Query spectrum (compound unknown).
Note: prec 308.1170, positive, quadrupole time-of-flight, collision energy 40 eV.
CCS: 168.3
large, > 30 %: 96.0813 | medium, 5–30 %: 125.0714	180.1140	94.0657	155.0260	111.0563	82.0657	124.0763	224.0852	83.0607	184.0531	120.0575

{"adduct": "[M+H]+", "formula": "C15H18ClN3O2", "groups": "tertiary amine, benzene ring, pyrrolidine, aryl chloride", "name": "5-{1-[2-(2-chlorophenoxy)ethyl]pyrrolidin-3-yl}-3-methyl-1,2,4-oxadiazole", "smiles": "Cc1noc(C2CCN(CCOc3ccccc3Cl)C2)n1"}
